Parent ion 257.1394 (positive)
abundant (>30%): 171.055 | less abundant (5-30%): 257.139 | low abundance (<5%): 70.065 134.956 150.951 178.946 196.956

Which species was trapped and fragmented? [M+H]+. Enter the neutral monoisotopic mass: 256.1324. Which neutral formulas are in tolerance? C14H16N4O (-1.1 ppm), C6H18ClFN8 (-2.2 ppm), C13H20O5 (+4.1 ppm), C7H13FN10 (+4.9 ppm); 8 CHNOPSFCl formulas within 5 ppm. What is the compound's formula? C14H16N4O. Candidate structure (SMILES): C1(N)CCN(C(=O)c2ccc(-c3cn[nH]c3)cc2)C1. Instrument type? Orbitrap ID-X. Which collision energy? NCE 20%.
